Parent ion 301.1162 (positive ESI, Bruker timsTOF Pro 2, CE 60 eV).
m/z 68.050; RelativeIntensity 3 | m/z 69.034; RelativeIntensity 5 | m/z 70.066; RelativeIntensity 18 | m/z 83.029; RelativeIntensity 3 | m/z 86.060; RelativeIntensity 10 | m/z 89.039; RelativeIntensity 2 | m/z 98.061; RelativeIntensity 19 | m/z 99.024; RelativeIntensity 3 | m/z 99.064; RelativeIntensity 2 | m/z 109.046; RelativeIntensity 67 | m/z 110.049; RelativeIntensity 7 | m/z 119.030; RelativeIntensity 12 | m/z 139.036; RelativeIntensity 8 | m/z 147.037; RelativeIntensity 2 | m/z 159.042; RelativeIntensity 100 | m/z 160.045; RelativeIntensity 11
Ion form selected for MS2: [M+H]+. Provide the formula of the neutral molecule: C14H15F3N2O2. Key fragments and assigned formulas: 159.042 C8H6F3+; 98.061 C5H8NO+; 86.060 C4H8NO+; 70.066 C4H8N+; 69.034 C4H5O+. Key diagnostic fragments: 70.066 = pyrrolinium (proline/pyrrolidine immonium). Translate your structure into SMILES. NC(=O)C1CCN(C(=O)Cc2cccc(C(F)(F)F)c2)C1. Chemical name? 1-{2-[3-(trifluoromethyl)phenyl]acetyl}pyrrolidine-3-carboxamide.
